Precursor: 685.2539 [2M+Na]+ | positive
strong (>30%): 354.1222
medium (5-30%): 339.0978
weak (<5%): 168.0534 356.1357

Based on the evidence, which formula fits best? C20H17N3O2
Structure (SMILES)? COc1cc2ccccc2cc1C(=O)NCc1cn2ccccc2n1
Instrument: Bruker timsTOF Pro 2
Collision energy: 60 eV
CCS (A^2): 249.2
